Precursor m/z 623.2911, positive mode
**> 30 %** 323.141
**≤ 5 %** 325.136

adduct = [2M+Na]+
formula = C14H24N2O3S
instrument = Bruker timsTOF Pro 2
collision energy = stepped 20/40/60 eV
ccs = 250.2
